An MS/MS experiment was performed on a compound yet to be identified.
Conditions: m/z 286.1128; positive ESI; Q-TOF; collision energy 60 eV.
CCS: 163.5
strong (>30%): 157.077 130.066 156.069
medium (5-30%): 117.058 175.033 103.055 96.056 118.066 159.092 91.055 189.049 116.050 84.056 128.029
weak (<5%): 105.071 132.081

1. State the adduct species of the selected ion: [M+H]+
2. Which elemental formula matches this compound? C14H15N5S
3. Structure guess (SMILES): c1cccc(-n2ccnc2SCc2ncnn2C)c1C
4. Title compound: 1-methyl-5-({[1-(2-methylphenyl)-1H-imidazol-2-yl]sulfanyl}methyl)-1H-1,2,4-triazole
